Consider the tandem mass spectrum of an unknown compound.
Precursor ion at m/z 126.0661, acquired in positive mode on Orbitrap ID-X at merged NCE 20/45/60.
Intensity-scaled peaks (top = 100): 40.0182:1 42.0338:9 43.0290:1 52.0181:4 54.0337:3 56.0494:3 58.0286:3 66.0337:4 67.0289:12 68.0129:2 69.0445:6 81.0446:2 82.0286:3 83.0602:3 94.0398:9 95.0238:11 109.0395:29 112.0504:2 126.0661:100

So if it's [M+H]+, the molecule itself is 126.0661 - 1.0073 = 125.0588 Da.
If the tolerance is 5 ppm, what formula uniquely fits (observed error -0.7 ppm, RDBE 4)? C5H7N3O
Annotated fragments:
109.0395 C5H5N2O+, loss of ammonia (H3N)
95.0238 C4H3N2O+, loss of CH5N
94.0398 C4H4N3+, loss of methanol (CH4O)
83.0602 C4H7N2+, loss of CHNO
69.0445 C3H5N2+, loss of C2H3NO
67.0289 C3H3N2+, loss of C2H5NO
Ontology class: Pyrimidines and pyrimidine derivatives
So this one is 2-methoxypyrimidin-4-amine, C5H7N3O, with SMILES COc1nccc(N)n1.
